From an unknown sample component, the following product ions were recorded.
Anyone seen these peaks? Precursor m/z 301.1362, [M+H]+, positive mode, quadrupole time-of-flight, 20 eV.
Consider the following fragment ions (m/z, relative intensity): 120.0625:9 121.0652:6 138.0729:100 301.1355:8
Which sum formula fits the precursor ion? C14H19F2N2O3+. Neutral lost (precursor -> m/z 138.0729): C9H9NO2. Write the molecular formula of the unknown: C14H18F2N2O3. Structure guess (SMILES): COc1cccc(CNC(=O)N2CC(F)(F)CC2CO)c1. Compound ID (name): 4,4-difluoro-2-(hydroxymethyl)-N-[(3-methoxyphenyl)methyl]pyrrolidine-1-carboxamide.
